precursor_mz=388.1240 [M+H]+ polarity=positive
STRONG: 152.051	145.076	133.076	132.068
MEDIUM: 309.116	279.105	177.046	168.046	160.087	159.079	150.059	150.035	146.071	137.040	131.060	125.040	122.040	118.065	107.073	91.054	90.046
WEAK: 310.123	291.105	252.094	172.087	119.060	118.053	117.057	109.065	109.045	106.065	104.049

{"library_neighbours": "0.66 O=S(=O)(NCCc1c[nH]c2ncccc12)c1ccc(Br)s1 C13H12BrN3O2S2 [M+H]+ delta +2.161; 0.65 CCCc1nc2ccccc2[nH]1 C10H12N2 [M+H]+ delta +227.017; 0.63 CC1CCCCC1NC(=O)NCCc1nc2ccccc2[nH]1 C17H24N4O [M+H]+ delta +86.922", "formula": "C18H18FN5O2S", "fragments": "310.123 C17H15FN4O+; 279.105 C16H12FN4+; 160.087 C9H10N3+; 159.079 C9H9N3+; 125.040 C7H6FO+; 109.065 C7H9O+; 104.049 C7H6N+; 91.054 C7H7+", "diagnostic_ions": "109.045 = fluorobenzyl, 91.054 = benzyl/tropylium", "groups": "methoxy; aniline nitrogen; benzene ring; aryl fluoride", "name": "Atuveciclib", "smiles": "COc1cc(F)ccc1-c1ncnc(Nc2cccc(CS(C)(=N)=O)c2)n1", "instrument": "Orbitrap ID-X", "collision_energy": "NCE 60%"}
